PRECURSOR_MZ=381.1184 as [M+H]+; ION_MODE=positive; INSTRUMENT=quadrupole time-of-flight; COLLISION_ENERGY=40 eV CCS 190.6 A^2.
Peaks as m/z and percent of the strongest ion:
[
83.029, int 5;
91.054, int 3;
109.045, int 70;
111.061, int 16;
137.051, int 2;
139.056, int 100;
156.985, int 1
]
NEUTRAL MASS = 380.1103
PRECURSOR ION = C19H20ClF2N2O2+
FRAGMENTS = 139.056 C8H8FO+, 111.061 C7H8F+, 109.045 C7H6F+
DIAGNOSTIC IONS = 109.045 = fluorobenzyl, 91.054 = benzyl/tropylium
FORMULA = C19H19ClF2N2O2
RDBE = 10
GROUPS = amide; methoxy; tertiary amine; benzene ring; piperazine; aryl fluoride; aryl chloride
SMILES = COc1ccc(F)cc1CN1CCN(C(=O)c2ccc(Cl)cc2F)CC1
